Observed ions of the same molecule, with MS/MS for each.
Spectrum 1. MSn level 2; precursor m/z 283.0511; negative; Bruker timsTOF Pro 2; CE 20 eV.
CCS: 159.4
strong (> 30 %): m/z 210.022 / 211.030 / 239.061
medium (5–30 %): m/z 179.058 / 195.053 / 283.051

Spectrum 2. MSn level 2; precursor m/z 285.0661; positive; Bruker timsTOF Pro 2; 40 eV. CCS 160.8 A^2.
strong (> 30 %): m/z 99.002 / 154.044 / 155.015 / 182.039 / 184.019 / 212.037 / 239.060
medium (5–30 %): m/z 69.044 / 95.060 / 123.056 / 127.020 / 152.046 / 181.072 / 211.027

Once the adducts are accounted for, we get 284.0584 from 283.0511 as [M-H]-, 284.0588 from 285.0661 as [M+H]+.
Formula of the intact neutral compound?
C10H12N4O4S
Exercise: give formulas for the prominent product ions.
from the [M-H]- precursor, 239.061 C9H11N4O2S-; 211.030 C7H7N4O2S-; 179.058 C7H7N4O2-
Report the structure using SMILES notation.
[nH]1c(SC(C)C(=O)O)nc2c1c(=O)n(C)c(=O)n2C
